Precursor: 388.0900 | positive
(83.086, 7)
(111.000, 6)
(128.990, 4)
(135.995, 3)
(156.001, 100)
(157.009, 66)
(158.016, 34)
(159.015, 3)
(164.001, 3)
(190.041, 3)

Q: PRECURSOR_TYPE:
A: [M+H]+
Q: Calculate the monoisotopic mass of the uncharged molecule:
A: 387.0820
Q: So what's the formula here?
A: C16H19ClFN3O3S
Q: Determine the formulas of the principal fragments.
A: 158.016 C7H6ClFN+, 156.001 C7H4ClFN+, 128.990 C6H3ClF+, 111.000 C6H4Cl+, 83.086 C6H11+
Q: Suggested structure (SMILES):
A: c1cc(Cl)cc(F)c1N(Cc1noc(C2CCCCC2)n1)S(C)(=O)=O
Q: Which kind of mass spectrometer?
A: Bruker timsTOF Pro 2
Q: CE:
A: 60 eV
Q: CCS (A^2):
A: 186.2
